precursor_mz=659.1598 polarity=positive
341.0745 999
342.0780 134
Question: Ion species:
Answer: [2M+Na]+
Question: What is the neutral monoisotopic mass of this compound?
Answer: 318.0850
Question: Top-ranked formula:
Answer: C13H16F2N2O3S
Question: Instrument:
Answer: Bruker timsTOF Pro 2
Question: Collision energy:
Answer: 40 eV
Question: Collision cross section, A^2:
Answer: 234.7
